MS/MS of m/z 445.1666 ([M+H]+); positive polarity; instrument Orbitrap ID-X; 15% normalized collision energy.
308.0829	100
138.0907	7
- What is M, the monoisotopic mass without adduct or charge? 444.1598
- MolecularFormula: C25H21FN4O3
- Main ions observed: 308.0829 C17H11FN3O2+; 138.0907 C8H12NO+
- Inferred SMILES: c1(NC(=O)c2cnn(-c3ccccc3)c2NC(=O)c2ccccc2F)ccc(OCC)cc1
